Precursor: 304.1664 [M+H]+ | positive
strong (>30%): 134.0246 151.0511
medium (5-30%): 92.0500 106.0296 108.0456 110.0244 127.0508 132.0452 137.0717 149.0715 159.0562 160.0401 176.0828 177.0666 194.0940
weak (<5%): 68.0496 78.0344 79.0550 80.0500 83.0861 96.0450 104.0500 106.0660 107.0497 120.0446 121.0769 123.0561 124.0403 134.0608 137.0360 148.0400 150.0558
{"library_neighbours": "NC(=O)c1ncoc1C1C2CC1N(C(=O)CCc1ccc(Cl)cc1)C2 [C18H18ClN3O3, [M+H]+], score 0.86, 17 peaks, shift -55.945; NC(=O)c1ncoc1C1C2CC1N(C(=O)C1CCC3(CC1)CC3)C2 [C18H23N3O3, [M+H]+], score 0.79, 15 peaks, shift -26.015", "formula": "C16H21N3O3", "precursor_ion": "C16H22N3O3+", "smiles": "CC1(CCC(=O)N2CC3CC2C3c2ocnc2C(N)=O)CC1", "instrument": "Bruker timsTOF Pro 2", "collision_energy": "40 eV"}
